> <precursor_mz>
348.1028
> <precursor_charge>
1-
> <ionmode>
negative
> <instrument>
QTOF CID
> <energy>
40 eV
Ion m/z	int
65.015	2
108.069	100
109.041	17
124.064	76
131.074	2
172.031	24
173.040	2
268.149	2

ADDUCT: [M-H]-
NEUTRAL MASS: 349.1096
PRECURSOR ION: C16H18N3O4S-
FRAGMENTS: 172.031 C6H8N2O2S-; 108.069 C6H8N2-
FORMULA: C16H19N3O4S
RDBE: 9
GROUPS: carboxylic acid, aniline nitrogen, sulfonamide, benzene ring, imidazole
SMILES: CC(C)c1nc(S(=O)(=O)N2CCCc3cc(C(=O)O)ccc32)c[nH]1
